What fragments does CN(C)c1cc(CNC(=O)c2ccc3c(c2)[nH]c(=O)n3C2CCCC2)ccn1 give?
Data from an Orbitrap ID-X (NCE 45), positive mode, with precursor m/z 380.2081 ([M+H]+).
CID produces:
+++ (over 30%)	161.0346, 312.1459
++ (5 to 30%)	229.0974, 135.0917, 380.2080, 152.1183, 151.1106
+ (up to 5%)	135.0553
